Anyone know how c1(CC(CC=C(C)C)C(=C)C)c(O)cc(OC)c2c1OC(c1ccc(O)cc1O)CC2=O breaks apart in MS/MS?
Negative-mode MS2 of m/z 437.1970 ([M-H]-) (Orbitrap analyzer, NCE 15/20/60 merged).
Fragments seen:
m/z 161.0240 relInt 100
m/z 275.1639 relInt 45
m/z 437.1950 relInt 17
m/z 137.0242 relInt 17
m/z 133.0293 relInt 14
m/z 135.0449 relInt 8
m/z 151.0399 relInt 7
m/z 138.0320 relInt 6
